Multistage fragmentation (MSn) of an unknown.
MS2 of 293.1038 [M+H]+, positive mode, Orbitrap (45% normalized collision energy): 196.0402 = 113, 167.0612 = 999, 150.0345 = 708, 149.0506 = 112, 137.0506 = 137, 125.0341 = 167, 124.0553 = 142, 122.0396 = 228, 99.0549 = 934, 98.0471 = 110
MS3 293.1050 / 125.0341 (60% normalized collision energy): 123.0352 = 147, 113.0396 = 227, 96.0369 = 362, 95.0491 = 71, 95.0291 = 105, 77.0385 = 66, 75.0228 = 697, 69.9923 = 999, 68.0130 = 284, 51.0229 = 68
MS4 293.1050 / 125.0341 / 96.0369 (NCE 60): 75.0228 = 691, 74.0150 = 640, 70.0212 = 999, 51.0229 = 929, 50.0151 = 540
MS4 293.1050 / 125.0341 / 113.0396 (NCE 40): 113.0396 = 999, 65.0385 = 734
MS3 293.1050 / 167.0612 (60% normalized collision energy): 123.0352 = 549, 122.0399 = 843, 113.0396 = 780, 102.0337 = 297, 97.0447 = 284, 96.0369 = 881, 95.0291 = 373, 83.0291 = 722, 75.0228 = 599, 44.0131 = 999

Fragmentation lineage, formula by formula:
C13H14FN4O3+, minus C8H9FN2O gives C5H5N2O2+
C13H14FN4O3+, minus C5H6N2O2 gives C8H8FN2O+
{"formula": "C13H13FN4O3", "smiles": "Cc1cc(NC(=O)CNc2ccc(F)c(C(N)=O)c2)no1"}
